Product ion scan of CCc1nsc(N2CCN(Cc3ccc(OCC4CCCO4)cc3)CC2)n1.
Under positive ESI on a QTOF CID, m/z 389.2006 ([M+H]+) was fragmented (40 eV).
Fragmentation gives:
# Big peaks, over 30%
85.0655 [C5H9O+], 107.0495 [C7H7O+]
# Mid-size peaks, 5 to 30%
67.0552 [C5H7+], 191.1074 [C12H15O2+]
